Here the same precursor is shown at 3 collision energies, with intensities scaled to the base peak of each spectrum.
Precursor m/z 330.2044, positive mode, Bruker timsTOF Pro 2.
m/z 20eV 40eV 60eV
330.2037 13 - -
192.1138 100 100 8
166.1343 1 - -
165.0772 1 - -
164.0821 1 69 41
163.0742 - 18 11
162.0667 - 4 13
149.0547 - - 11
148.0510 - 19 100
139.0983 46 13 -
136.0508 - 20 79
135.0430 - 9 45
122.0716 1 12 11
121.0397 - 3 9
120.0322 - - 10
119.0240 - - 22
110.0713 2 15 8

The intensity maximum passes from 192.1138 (C10H14N3O+) at low energy to 148.0510 (C7H6N3O+) at high energy.
Note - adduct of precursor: [M+H]+. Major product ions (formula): 192.1138 C10H14N3O+, 164.0821 C8H10N3O+, 162.0667 C8H8N3O+, 148.0510 C7H6N3O+, 139.0983 C6H11N4+, 136.0508 C6H6N3O+, 122.0716 C6H8N3+, 120.0322 C4H2N5+. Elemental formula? C16H23N7O. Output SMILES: CCN(CC)c1ccc(NC(=O)NCc2nncn2C2CC2)cn1.
